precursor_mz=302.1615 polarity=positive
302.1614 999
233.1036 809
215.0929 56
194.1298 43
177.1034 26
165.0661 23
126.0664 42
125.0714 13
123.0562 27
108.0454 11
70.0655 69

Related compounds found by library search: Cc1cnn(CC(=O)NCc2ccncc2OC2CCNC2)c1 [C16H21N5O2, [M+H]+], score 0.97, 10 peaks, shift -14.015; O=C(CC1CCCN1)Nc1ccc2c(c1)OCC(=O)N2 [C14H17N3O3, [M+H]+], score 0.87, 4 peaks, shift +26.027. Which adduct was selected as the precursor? [M+H]+. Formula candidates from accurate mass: C15H19N5O2 (+1.2 ppm), C10H22F3N5S (-1.9 ppm), C12H25F2NO3S (+6.3 ppm); 22 CHNOPSFCl formulas within 10 ppm. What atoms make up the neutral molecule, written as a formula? C15H19N5O2. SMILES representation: O=C(Cn1cccn1)NCc1ccncc1OC1CCNC1. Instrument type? Bruker timsTOF Pro 2. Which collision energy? 20 eV. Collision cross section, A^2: 168.2.
